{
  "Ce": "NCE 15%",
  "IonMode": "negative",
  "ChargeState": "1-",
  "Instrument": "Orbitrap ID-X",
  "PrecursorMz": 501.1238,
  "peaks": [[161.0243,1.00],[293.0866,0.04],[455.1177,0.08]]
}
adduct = [M+HCOO]-
neutral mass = 456.1268
candidate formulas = C24H28Cl2F2S (-0.2 ppm), C11H21ClF4N8O5 (-0.8 ppm), C20H24O12 (-2.6 ppm), C27H21ClF4 (-2.6 ppm), C16H20F4N4O7 (-2.7 ppm); 162 CHNOPSFCl formulas within 5 ppm
formula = C20H24O12
class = Phenylpropanoids and polyketides > Coumarins and derivatives > Coumarin glycosides
name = apiosylskimmin
smiles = c1c(OC2OC(COC3OCC(O)(CO)C3O)C(O)C(O)C2O)ccc2ccc(=O)oc12
